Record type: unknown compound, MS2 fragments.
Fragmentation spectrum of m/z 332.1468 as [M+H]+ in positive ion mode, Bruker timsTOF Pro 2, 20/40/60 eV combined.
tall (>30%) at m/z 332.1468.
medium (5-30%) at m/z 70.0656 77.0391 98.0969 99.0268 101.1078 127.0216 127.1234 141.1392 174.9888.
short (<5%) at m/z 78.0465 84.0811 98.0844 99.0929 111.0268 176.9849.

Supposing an [M+H]+ ion, M works out to 332.1468 - 1.0073 = 331.1395 Da.
Against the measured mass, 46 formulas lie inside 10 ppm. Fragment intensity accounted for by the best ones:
C12H19F2N7S +1.4 ppm, 89%
C9H20F3N7OS -2.1 ppm, 68%
C14H25N3O2S2 +2.1 ppm, 95%
C12H22N5O4P -4.3 ppm, 72%
On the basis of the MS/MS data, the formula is C14H25N3O2S2 (+2.1 ppm; 4 rings and double bonds).
Consistent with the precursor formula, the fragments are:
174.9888 C6H7O2S2+, loss of C8H19N3
141.1392 C8H17N2+, loss of C6H9NO2S2
127.1234 C7H15N2+, loss of C7H11NO2S2
101.1078 C5H13N2+, loss of C9H13NO2S2
99.0268 C5H7S+, loss of C9H19N3O2S
Formula C14H25N3O2S2 - structure CCc1ccc(S(=O)(=O)NCC(C)N2CCN(C)CC2)s1.
